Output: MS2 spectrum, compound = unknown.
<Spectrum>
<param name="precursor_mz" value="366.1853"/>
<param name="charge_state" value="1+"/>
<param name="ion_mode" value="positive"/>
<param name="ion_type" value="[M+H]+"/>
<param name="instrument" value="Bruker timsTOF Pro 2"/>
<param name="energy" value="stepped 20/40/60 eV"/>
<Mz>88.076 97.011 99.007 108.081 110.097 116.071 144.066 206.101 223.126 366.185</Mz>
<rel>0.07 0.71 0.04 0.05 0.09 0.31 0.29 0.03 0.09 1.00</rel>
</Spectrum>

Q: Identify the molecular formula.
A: C18H27N3O3S
Q: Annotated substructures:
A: amide; methoxy; secondary amine; piperidine; thiophene
Q: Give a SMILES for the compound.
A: COCC(=O)N(C)CC(=O)N(Cc1ccsc1)C1CC12CCNCC2
